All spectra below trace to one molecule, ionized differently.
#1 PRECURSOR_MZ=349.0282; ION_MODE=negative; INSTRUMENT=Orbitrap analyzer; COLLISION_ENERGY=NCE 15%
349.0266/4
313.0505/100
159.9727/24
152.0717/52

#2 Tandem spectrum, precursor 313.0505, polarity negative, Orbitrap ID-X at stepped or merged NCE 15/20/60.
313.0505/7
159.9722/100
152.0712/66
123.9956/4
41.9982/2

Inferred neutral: 314.0588 from 349.0282 as [M+Cl]-, 314.0578 from 313.0505 as [M-H]-
formula: C14H16Cl2N2O2
fragments: from the [M+Cl]- precursor, 313.0505 C14H15Cl2N2O2-; 159.9727 C6H4Cl2N-; 152.0717 C8H10NO2-
smiles: NC(=O)C1CCCCC1C(=O)Nc1ccc(Cl)c(Cl)c1
name: Lu AF21934
